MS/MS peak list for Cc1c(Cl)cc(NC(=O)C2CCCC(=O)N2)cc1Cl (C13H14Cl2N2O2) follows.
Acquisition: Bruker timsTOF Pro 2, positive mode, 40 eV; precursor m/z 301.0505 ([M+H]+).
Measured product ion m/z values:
strong (>30%): 98.061
medium (5-30%): 70.065
weak (<5%): 99.057 141.033
CCS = 176.3
